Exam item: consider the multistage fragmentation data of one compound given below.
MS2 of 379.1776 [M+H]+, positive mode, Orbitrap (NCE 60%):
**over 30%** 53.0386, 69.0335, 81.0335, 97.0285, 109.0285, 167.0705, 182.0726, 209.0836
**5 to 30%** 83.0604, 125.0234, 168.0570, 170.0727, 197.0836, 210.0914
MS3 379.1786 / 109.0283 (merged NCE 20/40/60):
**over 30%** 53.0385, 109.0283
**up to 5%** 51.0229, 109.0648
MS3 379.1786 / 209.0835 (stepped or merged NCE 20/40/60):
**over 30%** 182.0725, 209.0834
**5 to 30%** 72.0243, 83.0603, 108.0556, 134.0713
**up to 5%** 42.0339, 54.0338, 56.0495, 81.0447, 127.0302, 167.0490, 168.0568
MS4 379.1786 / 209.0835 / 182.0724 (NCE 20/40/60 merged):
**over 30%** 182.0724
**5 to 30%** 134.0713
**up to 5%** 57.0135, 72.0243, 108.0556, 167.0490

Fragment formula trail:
C18H24FN4O4+, minus C12H19FN4O2 gives C6H5O2+
C18H24FN4O4+, minus C9H14O3 gives C9H10FN4O+, minus CHN gives C8H9FN3O+
{"formula": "C18H23FN4O4", "smiles": "Cc1nc(N2CCN(C(=O)c3ccc(COC(C)C)o3)CC2)[nH]c(=O)c1F"}
